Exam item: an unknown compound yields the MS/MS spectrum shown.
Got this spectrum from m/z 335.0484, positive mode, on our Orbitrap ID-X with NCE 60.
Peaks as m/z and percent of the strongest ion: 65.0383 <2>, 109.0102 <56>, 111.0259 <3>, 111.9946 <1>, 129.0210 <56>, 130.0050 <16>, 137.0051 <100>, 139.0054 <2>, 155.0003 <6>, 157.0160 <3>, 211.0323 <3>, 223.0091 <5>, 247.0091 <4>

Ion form [M+H]+; neutral M computed as 335.0484 - 1.0073 = 334.0411.
54 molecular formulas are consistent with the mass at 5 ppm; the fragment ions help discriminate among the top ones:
C18H10N2O3S -0.3 ppm, 100%
C13H11ClN6OS +2.3 ppm, 100%
C12H11N6O2PS +2.8 ppm, 100%
The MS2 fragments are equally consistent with C13H11ClN6OS and with C18H10N2O3S; C13H11ClN6OS is the formula (+2.3 ppm, RDBE 11).
Product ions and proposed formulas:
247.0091 C12H8ClN2S+, loss of CH4N4O
157.0160 C6H6ClN2O+, loss of C7H6N4S
155.0003 C6H4ClN2O+, loss of C7H8N4S
137.0051 C7H5OS+, loss of C6H7ClN6
129.0210 C5H6ClN2+, loss of C8H6N4OS
111.0259 C6H7S+, loss of C7H5ClN6O
109.0102 C6H5S+, loss of C7H7ClN6O
This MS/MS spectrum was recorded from O=C(CC(c1ccsc1)n1cnnn1)Nc1ccc(Cl)cn1, which has the formula C13H11ClN6OS.
